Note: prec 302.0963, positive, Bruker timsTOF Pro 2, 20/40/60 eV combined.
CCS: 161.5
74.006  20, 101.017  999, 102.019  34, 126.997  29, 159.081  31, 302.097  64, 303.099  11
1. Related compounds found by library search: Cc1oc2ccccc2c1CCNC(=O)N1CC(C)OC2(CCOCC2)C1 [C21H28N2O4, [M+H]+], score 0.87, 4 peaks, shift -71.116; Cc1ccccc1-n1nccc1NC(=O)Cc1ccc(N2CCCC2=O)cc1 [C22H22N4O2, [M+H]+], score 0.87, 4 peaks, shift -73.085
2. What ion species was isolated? [M+H]+
3. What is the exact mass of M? 301.0885
4. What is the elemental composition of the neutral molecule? C15H15N3O2S
5. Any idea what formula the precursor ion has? C15H16N3O2S+
6. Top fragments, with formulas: 159.081 C11H11O+; 101.017 C3H5N2S+
7. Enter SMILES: C#CCOc1ccc(CCNC(=O)Nc2nccs2)cc1
